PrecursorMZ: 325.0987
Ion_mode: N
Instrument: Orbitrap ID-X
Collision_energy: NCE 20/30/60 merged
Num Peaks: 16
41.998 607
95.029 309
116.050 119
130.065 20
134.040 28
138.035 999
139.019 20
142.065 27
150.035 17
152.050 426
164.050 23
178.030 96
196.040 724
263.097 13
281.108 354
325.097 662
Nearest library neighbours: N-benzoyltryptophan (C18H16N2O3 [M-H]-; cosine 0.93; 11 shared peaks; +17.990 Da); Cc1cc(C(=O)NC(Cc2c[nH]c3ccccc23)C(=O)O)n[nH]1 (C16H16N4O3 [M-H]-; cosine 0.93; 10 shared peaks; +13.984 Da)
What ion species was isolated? [M-H]-
Computed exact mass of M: 326.1067
What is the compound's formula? C18H15FN2O3
Losses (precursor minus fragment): CO2 (carbon dioxide) to 281.108
Diagnostic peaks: 41.998 = cyanate
Chemical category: Benzenoids > Benzene and substituted derivatives > Benzoic acids and derivatives
Does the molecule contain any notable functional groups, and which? carboxylic acid, amide, benzene ring, indole, aryl fluoride
Q: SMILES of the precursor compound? O=C(NC(Cc1c[nH]c2ccccc12)C(=O)O)c1ccc(F)cc1
Exam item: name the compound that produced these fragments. 2-[(4-fluorobenzoyl)amino]-3-(1H-indol-3-yl)propanoic acid
